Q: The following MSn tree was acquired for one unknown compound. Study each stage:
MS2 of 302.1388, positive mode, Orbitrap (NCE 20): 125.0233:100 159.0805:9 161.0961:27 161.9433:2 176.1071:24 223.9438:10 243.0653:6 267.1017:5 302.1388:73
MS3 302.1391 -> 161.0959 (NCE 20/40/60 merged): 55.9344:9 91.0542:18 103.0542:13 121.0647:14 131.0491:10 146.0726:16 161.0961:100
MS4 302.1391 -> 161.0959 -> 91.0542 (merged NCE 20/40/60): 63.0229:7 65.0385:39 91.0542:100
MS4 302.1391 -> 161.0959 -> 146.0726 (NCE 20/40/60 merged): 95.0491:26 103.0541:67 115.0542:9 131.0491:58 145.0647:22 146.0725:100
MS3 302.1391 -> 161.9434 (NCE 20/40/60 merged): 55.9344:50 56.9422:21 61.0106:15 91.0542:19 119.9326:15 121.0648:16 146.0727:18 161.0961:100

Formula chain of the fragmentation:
C17H20NO4+ -(C6H7NO3)-> C11H13O+ -(C4H6O)-> C7H7+
C17H20NO4+ -(C6H7NO3)-> C11H13O+ -(CH3)-> C10H10O+
Which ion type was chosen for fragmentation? [M+H]+. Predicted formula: C17H19NO4. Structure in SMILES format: COc1cccc(C2CCCN2Cc2cc(C(=O)O)co2)c1.
